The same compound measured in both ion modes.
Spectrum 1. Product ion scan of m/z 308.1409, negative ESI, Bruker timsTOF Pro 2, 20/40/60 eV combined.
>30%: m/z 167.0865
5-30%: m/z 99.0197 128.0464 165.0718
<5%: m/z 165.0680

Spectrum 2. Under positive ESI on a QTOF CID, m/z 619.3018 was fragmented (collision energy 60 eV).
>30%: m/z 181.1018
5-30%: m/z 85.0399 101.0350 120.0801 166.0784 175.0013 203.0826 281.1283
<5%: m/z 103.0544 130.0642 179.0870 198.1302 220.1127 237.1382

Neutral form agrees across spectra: 309.1482 from 308.1409 as [M-H]-; 309.1473 from 619.3018 as [2M+H]+.
Molecular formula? C18H19N3O2. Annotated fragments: from the [2M+H]+ precursor, 281.1283 C17H17N2O2+, 203.0826 C11H11N2O2+, 181.1018 C14H13+, 101.0350 C3H5N2O2+, 85.0399 C3H5N2O+. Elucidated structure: O=C1NCC(C(=O)NCC(c2ccccc2)c2ccccc2)N1.
